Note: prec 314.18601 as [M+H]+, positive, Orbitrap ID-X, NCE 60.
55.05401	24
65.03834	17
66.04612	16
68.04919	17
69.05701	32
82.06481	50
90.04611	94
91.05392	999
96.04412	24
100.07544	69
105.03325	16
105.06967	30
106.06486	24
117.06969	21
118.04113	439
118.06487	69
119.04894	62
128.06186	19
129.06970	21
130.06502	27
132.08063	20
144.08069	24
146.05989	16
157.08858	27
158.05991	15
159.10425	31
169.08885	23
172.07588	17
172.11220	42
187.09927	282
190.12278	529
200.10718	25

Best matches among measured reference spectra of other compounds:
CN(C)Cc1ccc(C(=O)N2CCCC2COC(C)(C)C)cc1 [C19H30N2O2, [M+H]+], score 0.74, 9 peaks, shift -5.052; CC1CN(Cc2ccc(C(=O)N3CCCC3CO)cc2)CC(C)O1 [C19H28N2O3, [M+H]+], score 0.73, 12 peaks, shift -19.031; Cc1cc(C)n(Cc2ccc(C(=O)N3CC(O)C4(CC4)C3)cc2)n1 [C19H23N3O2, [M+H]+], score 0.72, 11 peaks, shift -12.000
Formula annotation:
C18H23N3O2
Compute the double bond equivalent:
9
Candidate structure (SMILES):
Cc1cc(C)n(Cc2ccc(C(=O)N3CCC(CO)C3)cc2)n1
